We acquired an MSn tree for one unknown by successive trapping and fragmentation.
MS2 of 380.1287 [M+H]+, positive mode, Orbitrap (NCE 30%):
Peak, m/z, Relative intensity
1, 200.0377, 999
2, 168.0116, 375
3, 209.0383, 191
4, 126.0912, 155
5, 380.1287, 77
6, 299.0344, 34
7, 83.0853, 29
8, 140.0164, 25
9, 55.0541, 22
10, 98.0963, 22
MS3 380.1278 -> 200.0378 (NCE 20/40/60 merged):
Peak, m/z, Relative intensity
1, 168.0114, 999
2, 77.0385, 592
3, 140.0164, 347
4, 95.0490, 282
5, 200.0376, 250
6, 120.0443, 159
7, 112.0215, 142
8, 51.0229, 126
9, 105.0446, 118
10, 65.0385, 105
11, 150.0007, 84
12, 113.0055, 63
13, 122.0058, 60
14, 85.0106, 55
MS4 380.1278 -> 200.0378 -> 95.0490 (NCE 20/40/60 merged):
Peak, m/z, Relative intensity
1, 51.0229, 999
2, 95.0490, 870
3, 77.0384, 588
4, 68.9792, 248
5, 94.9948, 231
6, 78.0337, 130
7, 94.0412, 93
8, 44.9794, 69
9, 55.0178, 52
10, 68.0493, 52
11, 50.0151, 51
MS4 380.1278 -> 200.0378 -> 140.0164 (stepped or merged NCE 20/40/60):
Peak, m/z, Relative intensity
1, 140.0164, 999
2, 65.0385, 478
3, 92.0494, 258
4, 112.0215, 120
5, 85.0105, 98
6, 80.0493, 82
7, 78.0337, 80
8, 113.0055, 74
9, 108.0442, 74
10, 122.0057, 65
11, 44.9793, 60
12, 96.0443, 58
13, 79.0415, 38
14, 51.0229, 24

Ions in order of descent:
C17H22N3O5S+ -(C9H12N2O2)-> C8H10NO3S+ -(C2H3NO2S)-> C6H7O+
C17H22N3O5S+ -(C9H12N2O2)-> C8H10NO3S+ -(C2H4O2)-> C6H6NOS+
Best-fit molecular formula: C17H21N3O5S. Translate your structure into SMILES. N1(CC(=O)OC)N=C(C(=O)N2CCCCCC2)S(=O)(=O)c2ccccc21. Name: METHYL [3-(1-AZEPANYLCARBONYL)-4,4-DIOXIDO-1H-4,1,2-BENZOTHIADIAZIN-1-YL]ACETATE.
